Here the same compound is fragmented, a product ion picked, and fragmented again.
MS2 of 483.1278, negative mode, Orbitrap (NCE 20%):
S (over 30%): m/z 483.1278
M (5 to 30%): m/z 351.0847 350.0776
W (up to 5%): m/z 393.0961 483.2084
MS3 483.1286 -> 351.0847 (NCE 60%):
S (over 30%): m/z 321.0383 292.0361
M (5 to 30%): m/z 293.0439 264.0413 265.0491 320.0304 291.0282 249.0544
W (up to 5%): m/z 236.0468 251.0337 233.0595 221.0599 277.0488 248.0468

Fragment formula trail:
C25H23O10- -(C5H8O4)-> C20H15O6-
What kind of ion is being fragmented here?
[M-H]-
What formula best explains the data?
C25H24O10
Which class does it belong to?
Organooxygen compounds / Carbohydrates and carbohydrate conjugates
In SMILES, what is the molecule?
COc1c(-c2ccc(O)cc2)cc(OC)c2c1oc1cc(O)c(OC3OC(CO)C(O)C3O)cc12
